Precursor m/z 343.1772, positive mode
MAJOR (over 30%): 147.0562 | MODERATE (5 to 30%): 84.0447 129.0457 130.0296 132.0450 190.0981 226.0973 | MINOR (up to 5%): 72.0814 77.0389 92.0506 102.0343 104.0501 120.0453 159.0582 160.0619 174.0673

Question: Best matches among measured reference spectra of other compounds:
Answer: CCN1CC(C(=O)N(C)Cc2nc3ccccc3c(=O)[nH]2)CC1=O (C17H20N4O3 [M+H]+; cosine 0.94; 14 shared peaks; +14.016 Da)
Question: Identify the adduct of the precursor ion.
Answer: [M+H]+
Question: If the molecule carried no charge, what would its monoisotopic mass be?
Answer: 342.1692
Question: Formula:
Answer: C18H22N4O3
Question: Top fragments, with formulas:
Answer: 147.0562 C8H7N2O+; 130.0296 C8H4NO+; 84.0447 C4H6NO+
Question: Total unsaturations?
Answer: 10
Question: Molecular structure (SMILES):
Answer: O=C1CC(C(=O)N(C)Cc2nc3ccccc3c(=O)[nH]2)CN1C(C)C
Question: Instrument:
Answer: Bruker timsTOF Pro 2
Question: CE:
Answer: 60 eV
Question: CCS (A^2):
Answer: 175.8
